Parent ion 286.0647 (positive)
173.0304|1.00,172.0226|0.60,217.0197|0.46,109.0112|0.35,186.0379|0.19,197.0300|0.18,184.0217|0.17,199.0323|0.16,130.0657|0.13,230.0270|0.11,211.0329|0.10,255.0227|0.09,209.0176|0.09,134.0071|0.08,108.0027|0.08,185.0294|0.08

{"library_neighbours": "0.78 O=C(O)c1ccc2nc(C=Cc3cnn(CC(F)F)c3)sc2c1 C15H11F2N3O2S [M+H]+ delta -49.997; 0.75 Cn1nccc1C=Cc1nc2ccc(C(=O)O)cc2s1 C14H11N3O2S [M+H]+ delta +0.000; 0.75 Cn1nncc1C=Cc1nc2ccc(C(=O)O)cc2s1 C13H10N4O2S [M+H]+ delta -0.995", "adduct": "[M+H]+", "formula": "C14H11N3O2S", "groups": "carboxylic acid, benzene ring, pyrazole, thiazole", "name": "2-[2-(1-methyl-1H-pyrazol-4-yl)ethenyl]-1,3-benzothiazole-6-carboxylic acid", "smiles": "Cn1cc(C=Cc2nc3ccc(C(=O)O)cc3s2)cn1", "instrument": "Bruker timsTOF Pro 2", "collision_energy": "60 eV", "ccs": "167.4"}
